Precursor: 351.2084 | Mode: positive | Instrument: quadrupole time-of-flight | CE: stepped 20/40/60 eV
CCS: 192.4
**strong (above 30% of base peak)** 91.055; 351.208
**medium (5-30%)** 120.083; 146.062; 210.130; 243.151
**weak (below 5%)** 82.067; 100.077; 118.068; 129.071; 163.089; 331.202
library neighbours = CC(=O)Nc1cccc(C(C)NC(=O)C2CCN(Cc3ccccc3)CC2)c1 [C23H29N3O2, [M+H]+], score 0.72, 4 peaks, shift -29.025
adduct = [M+H]+
formula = C19H27FN2O3
smiles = CC1(C)C(NC(=O)N2CCC(F)(CO)C2)CC1OCc1ccccc1
